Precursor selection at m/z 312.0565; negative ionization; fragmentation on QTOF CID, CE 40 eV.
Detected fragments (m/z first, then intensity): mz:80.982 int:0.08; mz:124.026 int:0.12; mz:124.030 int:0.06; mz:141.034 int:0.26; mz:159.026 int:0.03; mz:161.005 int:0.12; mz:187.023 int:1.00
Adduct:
[M-H]-
State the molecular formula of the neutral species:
C14H11N5O2S
Enter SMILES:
O=C(NCc1nnn[nH]1)c1cc2c(s1)-c1ccccc1OC2
Any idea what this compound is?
N-[(1H-1,2,3,4-tetrazol-5-yl)methyl]-4H-thieno[3,2-c]chromene-2-carboxamide
